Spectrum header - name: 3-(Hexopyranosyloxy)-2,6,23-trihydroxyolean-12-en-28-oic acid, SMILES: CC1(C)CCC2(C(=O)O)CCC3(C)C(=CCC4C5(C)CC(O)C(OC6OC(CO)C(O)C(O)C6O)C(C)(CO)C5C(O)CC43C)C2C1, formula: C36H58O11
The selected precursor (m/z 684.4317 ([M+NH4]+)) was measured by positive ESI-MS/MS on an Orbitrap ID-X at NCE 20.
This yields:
Major (above 30% of base peak): 217.159 235.169 247.169 405.315 423.326 425.342 439.320 451.321 469.331 487.342
Moderate (5-30%): 261.185 433.310
